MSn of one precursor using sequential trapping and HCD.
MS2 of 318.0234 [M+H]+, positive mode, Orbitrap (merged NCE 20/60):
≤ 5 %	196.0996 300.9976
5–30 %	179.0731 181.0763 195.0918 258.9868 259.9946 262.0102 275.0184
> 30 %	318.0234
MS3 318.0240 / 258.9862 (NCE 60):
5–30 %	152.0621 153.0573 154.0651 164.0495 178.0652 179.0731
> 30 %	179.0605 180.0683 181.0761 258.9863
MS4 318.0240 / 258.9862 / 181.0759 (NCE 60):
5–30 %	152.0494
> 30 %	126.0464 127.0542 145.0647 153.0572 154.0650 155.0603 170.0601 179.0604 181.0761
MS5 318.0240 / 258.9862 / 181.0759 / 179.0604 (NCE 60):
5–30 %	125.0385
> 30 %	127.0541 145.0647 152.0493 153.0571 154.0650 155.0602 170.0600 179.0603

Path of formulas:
C14H13BrN3O+, minus C2H5NO gives C12H8BrN2+
- Give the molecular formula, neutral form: C14H12BrN3O
- Top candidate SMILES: Nc1ncc(Br)cc1-c1ccc2c(c1)CCNC2=O
